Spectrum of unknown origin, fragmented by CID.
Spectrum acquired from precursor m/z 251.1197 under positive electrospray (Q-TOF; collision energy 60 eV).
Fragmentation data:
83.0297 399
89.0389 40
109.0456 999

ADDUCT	[M+H]+
PRECURSOR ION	C13H16FN2O2+
FORMULA	C13H15FN2O2
RDBE	7
SMILES	CCN(Cc1ccc(F)cc1)C1CC(=O)NC1=O
